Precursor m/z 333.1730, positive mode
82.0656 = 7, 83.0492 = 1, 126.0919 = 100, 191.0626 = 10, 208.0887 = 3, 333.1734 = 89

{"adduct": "[M+H]+", "candidate_formulas": "C17H21FN4O2 (+2.6 ppm), C17H29FOS2 (+4.0 ppm), C14H25ClF4N2 (+4.5 ppm), C14H27F3O3S (+7.3 ppm); 41 CHNOPSFCl formulas within 10 ppm", "formula": "C17H21FN4O2", "smiles": "c1cccc(F)c1C(NC(=O)CC1CCNCC1)c1noc(C)n1", "instrument": "Bruker timsTOF Pro 2", "collision_energy": "20 eV", "ccs": "181.6"}
